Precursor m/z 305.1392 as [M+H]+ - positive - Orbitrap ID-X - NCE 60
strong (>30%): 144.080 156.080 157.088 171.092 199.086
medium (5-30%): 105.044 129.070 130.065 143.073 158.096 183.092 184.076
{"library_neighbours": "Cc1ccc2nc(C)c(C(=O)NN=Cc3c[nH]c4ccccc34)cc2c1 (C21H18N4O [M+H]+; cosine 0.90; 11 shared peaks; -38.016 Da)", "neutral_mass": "304.1324", "formula": "C18H16N4O", "precursor_ion": "C18H17N4O+", "smiles": "Cc1ccc2nc(C)c(C(=O)NN=Cc3cccnc3)cc2c1", "name": "2,6-dimethyl-N'-(3-pyridinylmethylene)-3-quinolinecarbohydrazide"}
